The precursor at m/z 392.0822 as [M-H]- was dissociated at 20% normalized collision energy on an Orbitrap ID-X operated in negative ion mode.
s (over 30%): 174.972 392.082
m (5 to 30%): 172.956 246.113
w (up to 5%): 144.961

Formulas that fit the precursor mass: C13H22F3NO5S2 (+0.8 ppm), C20H21Cl2NO3 (-0.9 ppm), C24H12FN3O2 (-4.8 ppm), C10H23N3O9S2 (+4.8 ppm); 77 CHNOPSFCl formulas within 5 ppm
Anyone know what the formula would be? C20H21Cl2NO3
Formula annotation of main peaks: 246.113 C14H16NO3-, 174.972 C7H5Cl2O-, 172.956 C7H3Cl2O-, 144.961 C6H3Cl2-
Structure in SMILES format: c1(C2(CNC(=O)C(O)c3cc(Cl)cc(Cl)c3)CCOCC2)ccccc1
